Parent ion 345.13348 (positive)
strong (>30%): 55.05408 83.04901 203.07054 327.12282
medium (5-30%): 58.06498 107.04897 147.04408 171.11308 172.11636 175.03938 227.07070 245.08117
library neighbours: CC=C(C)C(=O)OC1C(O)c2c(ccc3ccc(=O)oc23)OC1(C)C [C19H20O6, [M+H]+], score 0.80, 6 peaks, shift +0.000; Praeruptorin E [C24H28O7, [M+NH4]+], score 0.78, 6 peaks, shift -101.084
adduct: [M+H]+
formula: C19H20O6
neutral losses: H2O (water) to 327.12282
class: Phenylpropanoids and polyketides > Coumarins and derivatives > Pyranocoumarins
groups: ester; alcohol; benzene ring
smiles: CC=C(C)C(=O)OC1c2c(ccc3ccc(=O)oc23)OC(C)(C)C1O
name: Qianhucoumarin A
main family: Apiaceae
instrument: Orbitrap ID-X
collision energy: merged NCE 15/20/60
